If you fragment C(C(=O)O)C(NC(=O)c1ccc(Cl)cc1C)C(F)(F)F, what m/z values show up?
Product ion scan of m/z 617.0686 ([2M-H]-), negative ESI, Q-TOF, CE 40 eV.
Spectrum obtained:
<5%: [224.028 [C11H8ClFNO-]]
5-30%: [139.001 [C4H2F3O2-]]
>30%: [168.022 [C8H7ClNO-] 244.035 [C11H9ClF2NO-] 308.030 [C12H10ClF3NO3-]]
